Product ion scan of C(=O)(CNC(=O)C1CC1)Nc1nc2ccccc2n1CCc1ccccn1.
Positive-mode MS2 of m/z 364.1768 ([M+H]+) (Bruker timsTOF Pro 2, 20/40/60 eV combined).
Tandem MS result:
      peak       mass     RA (%)
         1     78.035        6.6
         2    106.066      100.0
         3    134.072       73.2
         4    146.072        3.2
         5    191.094        3.2
         6    259.120       81.2
         7    364.178        7.1
CCS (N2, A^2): 183.6
